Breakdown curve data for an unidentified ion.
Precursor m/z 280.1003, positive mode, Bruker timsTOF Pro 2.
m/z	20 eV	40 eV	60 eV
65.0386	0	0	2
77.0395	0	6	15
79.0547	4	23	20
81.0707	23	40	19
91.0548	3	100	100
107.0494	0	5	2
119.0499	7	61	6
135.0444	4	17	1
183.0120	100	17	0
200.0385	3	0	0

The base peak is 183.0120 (C8H7O3S+) when the collision energy is low and 91.0548 (C7H7+) when it is high.
Question: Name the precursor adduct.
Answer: [M+H]+
Question: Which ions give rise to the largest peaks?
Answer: 183.0120 C8H7O3S+, 119.0499 C8H7O+, 91.0548 C7H7+, 81.0707 C6H9+, 79.0547 C6H7+, 77.0395 C6H5+
Question: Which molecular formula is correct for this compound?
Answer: C14H17NO3S
Question: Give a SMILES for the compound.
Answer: c1ccc(S(=O)(=O)NC2CC3CC3C2)c2c1CCO2
